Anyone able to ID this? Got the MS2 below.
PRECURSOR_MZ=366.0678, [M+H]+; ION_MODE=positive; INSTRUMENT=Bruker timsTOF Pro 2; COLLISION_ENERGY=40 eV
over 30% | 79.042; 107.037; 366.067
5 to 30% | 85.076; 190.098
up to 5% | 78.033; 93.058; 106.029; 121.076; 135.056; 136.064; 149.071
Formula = C16H16ClN3O3S
Smiles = c1cnccc1C(=O)N1CCN(S(=O)(=O)c2cccc(Cl)c2)CC1
Name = 1-(3-chlorobenzenesulfonyl)-4-(pyridine-4-carbonyl)piperazine
